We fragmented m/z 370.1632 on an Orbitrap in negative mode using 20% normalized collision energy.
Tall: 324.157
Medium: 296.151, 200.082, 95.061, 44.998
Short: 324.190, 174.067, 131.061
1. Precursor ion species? [M+HCOO]-
2. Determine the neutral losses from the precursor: CH2O2 (formic acid from the adduct) to 324.157
3. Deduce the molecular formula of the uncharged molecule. C16H19N7O
4. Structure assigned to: EiM08-40251
5. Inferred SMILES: c1c(C)nn(CCNC(=O)c2ccc(C)c(-n3cnnn3)c2)c1C
